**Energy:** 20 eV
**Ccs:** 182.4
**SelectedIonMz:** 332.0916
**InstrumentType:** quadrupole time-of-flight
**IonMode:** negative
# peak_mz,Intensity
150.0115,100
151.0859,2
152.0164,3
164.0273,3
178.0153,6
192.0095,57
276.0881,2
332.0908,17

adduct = [M-H]-
candidate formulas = C15H16ClN5O2 (-1.1 ppm), C8H12F5N7O2 (+4.8 ppm), C14H21FNO3PS (+7.5 ppm); 70 CHNOPSFCl formulas within 10 ppm
formula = C15H16ClN5O2
smiles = CC1NC(=O)CCC1NC(=O)c1cn(-c2ccccc2Cl)nn1
